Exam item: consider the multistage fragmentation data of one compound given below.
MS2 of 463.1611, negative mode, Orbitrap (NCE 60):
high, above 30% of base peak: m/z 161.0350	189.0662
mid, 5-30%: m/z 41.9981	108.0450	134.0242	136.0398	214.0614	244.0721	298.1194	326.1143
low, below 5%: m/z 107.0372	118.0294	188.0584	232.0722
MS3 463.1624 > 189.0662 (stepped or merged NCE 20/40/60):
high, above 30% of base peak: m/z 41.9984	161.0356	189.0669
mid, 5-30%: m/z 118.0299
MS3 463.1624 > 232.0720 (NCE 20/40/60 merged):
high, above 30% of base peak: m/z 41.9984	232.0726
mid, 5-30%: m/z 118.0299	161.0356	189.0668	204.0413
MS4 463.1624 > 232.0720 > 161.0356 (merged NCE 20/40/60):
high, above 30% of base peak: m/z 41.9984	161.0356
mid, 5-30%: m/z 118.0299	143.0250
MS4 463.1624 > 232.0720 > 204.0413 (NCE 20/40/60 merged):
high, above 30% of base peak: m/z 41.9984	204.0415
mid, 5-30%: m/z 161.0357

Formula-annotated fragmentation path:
C24H23N4O6- -(C14H14N2O4)-> C10H9N2O2-
C24H23N4O6- -(C13H13NO3)-> C11H10N3O3- -(C3H5NO)-> C8H5N2O2-
C24H23N4O6- -(C13H13NO3)-> C11H10N3O3- -(C2H4)-> C9H6N3O3-
- Adduct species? [M-H]-
- What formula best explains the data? C24H24N4O6
- SMILES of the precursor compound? CCn1c(=O)[nH]c2cc(C(=O)N3CCC(C(=O)Nc4ccc5c(c4)OCO5)CC3)ccc2c1=O
